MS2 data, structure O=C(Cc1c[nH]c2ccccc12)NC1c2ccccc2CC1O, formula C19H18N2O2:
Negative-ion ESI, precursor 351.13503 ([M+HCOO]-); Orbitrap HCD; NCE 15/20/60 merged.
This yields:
{305.12939, 100} <C19H17N2O2->
{156.04488, 3} <C10H6NO->
{148.07618, 5} <C9H10NO->
{146.06050, 12} <C9H8NO->
{130.06560, 9} <C9H8N->
{128.05005, 4} <C9H6N->
{44.99770, 12}
{41.99806, 7} <CNO->
